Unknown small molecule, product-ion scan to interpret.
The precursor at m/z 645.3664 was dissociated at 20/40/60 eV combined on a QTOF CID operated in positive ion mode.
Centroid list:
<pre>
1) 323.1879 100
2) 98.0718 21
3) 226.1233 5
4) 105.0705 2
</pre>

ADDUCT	[2M+H]+
NEUTRAL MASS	322.1794
PRECURSOR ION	C38H45N8O2+
FRAGMENTS	323.1879 C19H23N4O+; 226.1233 C15H16NO+; 98.0718 C4H8N3+
FORMULA	C19H22N4O
RDBE	11
GROUPS	aniline nitrogen; benzene ring
SMILES	Cc1cccc(COc2cccc(NCc3nnc(C)n3C)c2)c1
